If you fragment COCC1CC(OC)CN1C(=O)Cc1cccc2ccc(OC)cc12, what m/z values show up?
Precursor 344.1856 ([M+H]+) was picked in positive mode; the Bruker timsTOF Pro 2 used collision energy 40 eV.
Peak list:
"MZ","Abund","Annotation"
"80.0501","3","C5H6N+"
"82.0656","15","C5H8N+"
"114.0919","23","C6H12NO+"
"128.0626","4","C10H8+"
"146.1184","22","C7H16NO2+"
"156.0575","3","C11H8O+"
"171.0810","100","C12H11O+"
"312.1603","6","C19H22NO3+"
